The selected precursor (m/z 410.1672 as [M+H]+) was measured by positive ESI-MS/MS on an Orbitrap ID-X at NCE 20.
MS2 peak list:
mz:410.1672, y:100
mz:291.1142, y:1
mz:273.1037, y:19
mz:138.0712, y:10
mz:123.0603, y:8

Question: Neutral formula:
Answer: C23H21F2N3O2
Question: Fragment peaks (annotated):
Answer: 273.1037 C15H14FN2O2+; 138.0712 C8H9FN+; 123.0603 C8H8F+
Question: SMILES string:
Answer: c1(CNC(=O)c2cncc(C(=O)NCc3ccc(F)c(C)c3)c2)ccc(F)c(C)c1
